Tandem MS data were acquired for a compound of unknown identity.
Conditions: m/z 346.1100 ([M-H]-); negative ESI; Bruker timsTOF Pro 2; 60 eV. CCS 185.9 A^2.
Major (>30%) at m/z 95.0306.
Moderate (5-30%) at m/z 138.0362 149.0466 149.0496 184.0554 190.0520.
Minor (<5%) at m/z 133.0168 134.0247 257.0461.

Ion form [M-H]-; neutral M computed as 346.1100 + 1.0073 = 347.1173.
Accurate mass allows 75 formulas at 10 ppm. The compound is C18H18FNO5 (+1.1 ppm, 10 rings plus double bonds).
Explaining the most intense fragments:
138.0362 C7H5FNO-, loss of C11H12O4
95.0306 C6H4F-, loss of C12H13NO5
Which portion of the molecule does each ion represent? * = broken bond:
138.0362 *NC(=O)c1cccc(F)c1
95.0306 *c1cccc(F)c1
Compound: C(=O)(O)CC(NC(=O)c1cccc(F)c1)c1ccc(OC)c(OC)c1; Formula: C18H18FNO5
